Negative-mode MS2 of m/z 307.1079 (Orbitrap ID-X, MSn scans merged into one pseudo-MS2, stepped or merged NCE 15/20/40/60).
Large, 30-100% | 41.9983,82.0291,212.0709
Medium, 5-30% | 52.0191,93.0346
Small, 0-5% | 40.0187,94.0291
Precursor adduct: [M-H]-. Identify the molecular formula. C18H16N2O3. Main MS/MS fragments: 212.0709 C13H10NO2-; 93.0346 C6H5O-; 41.9983 CNO-. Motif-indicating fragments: 41.9983 = cyanate. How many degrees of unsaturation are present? 12. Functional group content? amide; benzene ring. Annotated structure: Cc1oncc1CNC(=O)c1ccc(Oc2ccccc2)cc1.
